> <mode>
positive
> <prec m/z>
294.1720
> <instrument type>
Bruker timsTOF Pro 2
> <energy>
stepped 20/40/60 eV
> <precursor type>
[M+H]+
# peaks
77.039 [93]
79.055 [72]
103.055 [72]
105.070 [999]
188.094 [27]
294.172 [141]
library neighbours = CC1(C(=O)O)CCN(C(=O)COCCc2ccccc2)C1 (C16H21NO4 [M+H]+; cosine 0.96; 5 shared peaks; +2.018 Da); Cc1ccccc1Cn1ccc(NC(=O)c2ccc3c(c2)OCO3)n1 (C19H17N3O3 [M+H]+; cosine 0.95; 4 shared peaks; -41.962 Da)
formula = C17H19N5
diagnostic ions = 77.039 = phenyl
smiles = Cc1ccccc1CN1CCN(c2nccnc2C#N)CC1
